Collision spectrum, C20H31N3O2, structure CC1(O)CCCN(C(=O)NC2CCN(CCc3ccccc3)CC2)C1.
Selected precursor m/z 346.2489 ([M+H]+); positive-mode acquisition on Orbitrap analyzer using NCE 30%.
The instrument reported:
# +++ >30%
231.1494 [C14H19N2O+]
# ++ 5-30%
116.1068 [C6H14NO+] / 188.1433 [C13H18N+] / 346.2489 [C20H32N3O2+]
# + <5%
98.0962 [C6H12N+] / 105.0699 [C8H9+] / 136.0390 [C7H6NO2+]
